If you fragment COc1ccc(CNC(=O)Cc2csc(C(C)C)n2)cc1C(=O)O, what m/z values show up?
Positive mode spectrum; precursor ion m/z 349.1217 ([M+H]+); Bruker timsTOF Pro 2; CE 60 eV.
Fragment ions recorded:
70.995: I = 5
77.039: I = 36 (C6H5+)
105.034: I = 41 (C7H5O+)
133.029: I = 100 (C8H5O2+)
140.053: I = 4 (C7H10NS+)
165.056: I = 15 (C9H9O3+)
Collision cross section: 175.6
